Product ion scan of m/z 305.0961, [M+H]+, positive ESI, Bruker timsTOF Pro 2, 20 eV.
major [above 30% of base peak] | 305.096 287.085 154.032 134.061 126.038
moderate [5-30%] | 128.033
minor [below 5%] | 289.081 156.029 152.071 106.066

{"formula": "C15H16N2O3S", "smiles": "CCc1nc(CC(=O)Nc2ccc(C)c(C(=O)O)c2)cs1", "name": "5-[2-(2-ethyl-1,3-thiazol-4-yl)acetamido]-2-methylbenzoic acid"}
